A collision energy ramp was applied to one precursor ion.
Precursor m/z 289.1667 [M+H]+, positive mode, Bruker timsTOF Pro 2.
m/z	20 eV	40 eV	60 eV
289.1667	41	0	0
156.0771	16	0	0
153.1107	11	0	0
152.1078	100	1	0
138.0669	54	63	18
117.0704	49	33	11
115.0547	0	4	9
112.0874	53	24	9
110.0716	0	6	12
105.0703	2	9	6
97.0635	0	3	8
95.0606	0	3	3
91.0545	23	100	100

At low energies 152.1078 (C9H14NO+) dominates the spectrum; 91.0545 (C7H7+) does so at high energies.
- Identify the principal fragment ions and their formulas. 152.1078 C9H14NO+, 138.0669 C6H8N3O+, 117.0704 C9H9+, 112.0874 C5H10N3+, 110.0716 C5H8N3+, 91.0545 C7H7+
- Elemental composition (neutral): C15H20N4O2
- SMILES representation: Cc1cc(NC(=O)NC(CO)Cc2ccccc2)nn1C
